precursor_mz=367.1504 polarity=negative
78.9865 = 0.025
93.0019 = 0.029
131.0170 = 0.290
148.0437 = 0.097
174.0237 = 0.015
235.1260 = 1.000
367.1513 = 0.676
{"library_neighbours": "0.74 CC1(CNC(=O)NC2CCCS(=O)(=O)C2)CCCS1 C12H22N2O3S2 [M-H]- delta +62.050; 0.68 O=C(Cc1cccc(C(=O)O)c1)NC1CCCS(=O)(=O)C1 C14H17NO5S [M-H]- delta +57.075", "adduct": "[M-H]-", "neutral_mass": "368.1570", "formula": "C18H25FN2O3S", "fragments": "235.1260 C13H16FN2O-; 148.0437 C5H10NO2S-; 131.0170 C5H7O2S-", "smiles": "CC1(Cc2ccc(F)cc2)CCCN1C(=O)NC1CCCS(=O)(=O)C1", "instrument": "Bruker timsTOF Pro 2", "collision_energy": "20 eV", "ccs": "187.8"}
